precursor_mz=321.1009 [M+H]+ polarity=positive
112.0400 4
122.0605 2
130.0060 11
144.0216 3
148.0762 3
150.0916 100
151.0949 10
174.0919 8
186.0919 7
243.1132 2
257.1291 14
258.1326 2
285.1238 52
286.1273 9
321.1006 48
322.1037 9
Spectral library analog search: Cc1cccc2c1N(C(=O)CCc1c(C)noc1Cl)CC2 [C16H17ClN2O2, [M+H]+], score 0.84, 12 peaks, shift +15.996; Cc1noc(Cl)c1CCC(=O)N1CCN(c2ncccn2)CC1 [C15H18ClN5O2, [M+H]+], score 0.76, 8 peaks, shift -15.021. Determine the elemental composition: C16H17ClN2O3. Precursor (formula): C16H18ClN2O3+. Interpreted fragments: 285.1238 C16H17N2O3+, 257.1291 C15H17N2O2+, 174.0919 C11H12NO+, 150.0916 C9H12NO+, 130.0060 C5H5ClNO+. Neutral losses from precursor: ClH (hydrogen chloride) to 285.1238. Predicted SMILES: Cc1noc(Cl)c1CCC(=O)N1CCCc2cccc(O)c21. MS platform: Bruker timsTOF Pro 2. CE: 20 eV. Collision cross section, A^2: 167.0.
